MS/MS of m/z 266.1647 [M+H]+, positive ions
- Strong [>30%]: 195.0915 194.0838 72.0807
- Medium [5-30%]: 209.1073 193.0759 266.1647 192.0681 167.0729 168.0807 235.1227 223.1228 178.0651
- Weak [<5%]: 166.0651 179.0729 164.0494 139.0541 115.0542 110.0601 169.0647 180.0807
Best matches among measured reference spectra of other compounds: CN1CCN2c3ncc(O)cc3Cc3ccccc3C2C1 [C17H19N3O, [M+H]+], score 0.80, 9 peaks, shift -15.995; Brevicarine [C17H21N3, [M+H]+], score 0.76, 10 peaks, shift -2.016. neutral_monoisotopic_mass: 265.1579. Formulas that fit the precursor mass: C7H17F2N9 (-0.3 ppm), C9H23N5O2S (+0.7 ppm), C17H19N3 (-1.8 ppm). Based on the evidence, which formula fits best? C17H19N3. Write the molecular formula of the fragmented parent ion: C17H20N3+. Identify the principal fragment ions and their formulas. 209.1073 C14H13N2+; 195.0915 C13H11N2+; 194.0838 C13H10N2+; 193.0759 C13H9N2+; 192.0681 C13H8N2+; 168.0807 C12H10N+; 167.0729 C12H9N+; 72.0807 C4H10N+. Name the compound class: Piperazinoazepines. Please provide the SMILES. c1cccc2c1C1CN(C)CCN1c1ncccc1C2. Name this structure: mirtazapine. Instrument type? Orbitrap ID-X, MSn scans merged into one pseudo-MS2. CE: stepped or merged NCE 20/30/40/60.
